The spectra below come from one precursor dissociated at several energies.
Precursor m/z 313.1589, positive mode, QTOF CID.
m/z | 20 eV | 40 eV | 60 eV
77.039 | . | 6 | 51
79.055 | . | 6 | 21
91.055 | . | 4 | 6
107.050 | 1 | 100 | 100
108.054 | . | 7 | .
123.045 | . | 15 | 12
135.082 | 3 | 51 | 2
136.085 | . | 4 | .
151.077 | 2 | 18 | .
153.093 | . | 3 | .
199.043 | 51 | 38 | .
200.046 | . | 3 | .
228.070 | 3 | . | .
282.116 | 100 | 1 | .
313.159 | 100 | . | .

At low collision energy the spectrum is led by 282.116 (C14H20NO3S+); at high energy, 107.050 (C7H7O+) takes over.
Adduct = [M+H]+
Fragments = 282.116 C14H20NO3S+; 199.043 C9H11O3S+; 135.082 C9H11O+; 107.050 C7H7O+; 79.055 C6H7+; 77.039 C6H5+
Formula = C15H24N2O3S
Smiles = CCOc1ccc(S(=O)(=O)N2CCCC(NC)C2)c(C)c1
